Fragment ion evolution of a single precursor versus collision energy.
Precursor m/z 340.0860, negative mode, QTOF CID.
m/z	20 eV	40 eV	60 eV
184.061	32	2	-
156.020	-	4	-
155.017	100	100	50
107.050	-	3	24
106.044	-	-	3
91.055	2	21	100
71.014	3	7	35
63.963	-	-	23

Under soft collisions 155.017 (C7H7O2S-) leads; under hard collisions 91.055 (C7H7-) leads.
What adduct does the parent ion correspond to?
[M-H]-
Which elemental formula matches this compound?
C15H19NO6S
Give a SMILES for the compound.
Cc1ccc(S(=O)(=O)CCC(=O)N2CCOCC2C(=O)O)cc1
